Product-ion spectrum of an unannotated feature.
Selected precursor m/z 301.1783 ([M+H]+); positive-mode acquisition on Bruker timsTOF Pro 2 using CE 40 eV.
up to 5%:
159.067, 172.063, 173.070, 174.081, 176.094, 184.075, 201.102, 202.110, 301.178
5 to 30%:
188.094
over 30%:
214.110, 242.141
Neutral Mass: 300.1699
Precursor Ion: C15H21N6O+
Formula: C15H20N6O
Rdbe: 9
Smiles: NC(=O)CC1CCCCN1c1ncnc2c1ncn2C1CC1
